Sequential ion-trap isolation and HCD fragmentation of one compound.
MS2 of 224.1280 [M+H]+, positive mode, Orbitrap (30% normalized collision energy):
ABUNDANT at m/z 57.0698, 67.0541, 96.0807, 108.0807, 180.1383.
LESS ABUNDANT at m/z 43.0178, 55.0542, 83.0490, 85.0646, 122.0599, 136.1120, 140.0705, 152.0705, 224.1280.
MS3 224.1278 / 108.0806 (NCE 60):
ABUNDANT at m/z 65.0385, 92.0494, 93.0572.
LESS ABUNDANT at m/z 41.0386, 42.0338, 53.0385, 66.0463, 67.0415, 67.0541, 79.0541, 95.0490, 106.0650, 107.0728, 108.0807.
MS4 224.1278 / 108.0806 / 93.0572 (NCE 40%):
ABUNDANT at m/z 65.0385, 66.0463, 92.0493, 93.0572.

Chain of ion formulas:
C12H18NO3+, minus C5H8O3 gives C7H10N+, minus CH3 gives C6H7N+
- What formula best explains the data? C12H17NO3
- Candidate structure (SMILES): Cc1cc(C(=O)O)c(C)n1C1CCOCC1
